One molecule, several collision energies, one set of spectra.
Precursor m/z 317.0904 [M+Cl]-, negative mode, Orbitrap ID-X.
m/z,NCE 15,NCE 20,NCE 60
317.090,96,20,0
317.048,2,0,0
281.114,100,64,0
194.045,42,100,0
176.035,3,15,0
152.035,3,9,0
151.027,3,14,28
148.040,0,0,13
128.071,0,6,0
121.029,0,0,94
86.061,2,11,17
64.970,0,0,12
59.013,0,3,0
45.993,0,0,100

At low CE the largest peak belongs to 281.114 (C13H17N2O5-); by high CE, 45.993 (NO2-) is largest.
Provide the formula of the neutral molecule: C13H18N2O5
Suggested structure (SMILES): CC(C)C(=O)NC(CO)C(O)c1ccc([N+](=O)[O-])cc1
Best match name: Corynecin III
